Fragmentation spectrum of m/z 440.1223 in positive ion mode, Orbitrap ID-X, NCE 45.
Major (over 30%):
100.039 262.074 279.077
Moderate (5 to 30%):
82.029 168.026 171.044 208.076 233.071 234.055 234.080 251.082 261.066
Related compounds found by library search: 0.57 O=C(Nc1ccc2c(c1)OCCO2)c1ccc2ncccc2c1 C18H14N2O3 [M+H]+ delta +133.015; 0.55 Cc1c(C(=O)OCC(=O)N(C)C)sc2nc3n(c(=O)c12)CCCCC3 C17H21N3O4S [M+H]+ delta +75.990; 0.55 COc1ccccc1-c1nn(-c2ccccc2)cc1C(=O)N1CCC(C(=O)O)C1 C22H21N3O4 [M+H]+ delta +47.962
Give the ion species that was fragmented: [M+H]+
What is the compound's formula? C23H16F3N3O3
Exercise: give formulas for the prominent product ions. 279.077 C16H11N2O3+; 262.074 C16H10N2O2+; 234.055 C15H8NO2+
Compound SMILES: O=C(Nc1cccc(C(F)(F)F)c1)c1cccc2cc(Oc3cc(CO)ncn3)ccc12
